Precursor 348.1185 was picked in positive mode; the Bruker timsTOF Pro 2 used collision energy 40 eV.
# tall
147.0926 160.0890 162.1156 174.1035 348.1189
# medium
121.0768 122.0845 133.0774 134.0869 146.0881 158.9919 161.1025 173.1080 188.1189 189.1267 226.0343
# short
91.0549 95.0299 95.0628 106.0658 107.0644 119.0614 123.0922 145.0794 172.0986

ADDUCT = [M+H]+
NEUTRAL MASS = 347.1104
FRAGMENTS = 226.0343 C10H9FNO2S+; 172.0986 C11H12N2+; 162.1156 C10H14N2+; 158.9919 C6H4FO2S+; 95.0299 C6H4F+
FORMULA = C17H18FN3O2S
RDBE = 10
SMILES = Cn1nccc1C1=CC2CCC(C1)N2S(=O)(=O)c1cccc(F)c1
